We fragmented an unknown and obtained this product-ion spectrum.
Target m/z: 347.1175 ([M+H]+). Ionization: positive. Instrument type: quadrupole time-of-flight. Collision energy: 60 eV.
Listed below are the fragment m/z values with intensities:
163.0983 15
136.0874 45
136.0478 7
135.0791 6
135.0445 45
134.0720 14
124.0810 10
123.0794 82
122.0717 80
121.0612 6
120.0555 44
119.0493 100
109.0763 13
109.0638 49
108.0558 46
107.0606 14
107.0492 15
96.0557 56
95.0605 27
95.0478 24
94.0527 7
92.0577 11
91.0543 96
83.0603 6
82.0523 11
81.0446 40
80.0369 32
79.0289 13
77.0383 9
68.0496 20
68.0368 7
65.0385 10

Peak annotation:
122.0717 C6H8N3+, 119.0493 C8H7O+, 108.0558 C5H6N3+, 96.0557 C4H6N3+, 91.0543 C7H7+
Q: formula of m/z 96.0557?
C4H6N3+
Telltale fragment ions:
91.0543 = benzyl/tropylium
Deduce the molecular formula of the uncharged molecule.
C16H18N4O3S
How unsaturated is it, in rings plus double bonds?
10
Please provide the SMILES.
n1ccncc1N1CCN(S(=O)(=O)c2ccc3c(c2)CCO3)CC1
